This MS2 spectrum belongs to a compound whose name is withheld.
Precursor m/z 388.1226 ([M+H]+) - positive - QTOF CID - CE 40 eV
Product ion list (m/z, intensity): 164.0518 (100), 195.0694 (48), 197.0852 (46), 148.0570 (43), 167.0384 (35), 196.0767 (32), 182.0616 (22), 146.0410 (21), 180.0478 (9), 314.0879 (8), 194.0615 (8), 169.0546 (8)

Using [M+H]+, the arithmetic 388.1226 - 1.0073 gives 387.1153 Da for M.
Elemental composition C20H19ClFN3O2 (+0.9 ppm, RDBE 12), picked from 131 formulas within 10 ppm.
Formulas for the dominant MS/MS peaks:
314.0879 C17H14ClFN3+, loss of C3H6O2
180.0478 C9H7FNO2+, loss of C11H13ClN2
164.0518 C9H7FNO+, loss of C11H13ClN2O
148.0570 C9H7FN+, loss of C11H13ClN2O2
146.0410 C9H5FN+, loss of C11H15ClN2O2
Candidate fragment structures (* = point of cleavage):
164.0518 *C1CC(=O)Nc2cc(F)ccc21
We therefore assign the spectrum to CN1CCCN(C(=O)C2CC(=O)Nc3cc(F)ccc32)c2cc(Cl)ccc21, a compound of formula C20H19ClFN3O2.
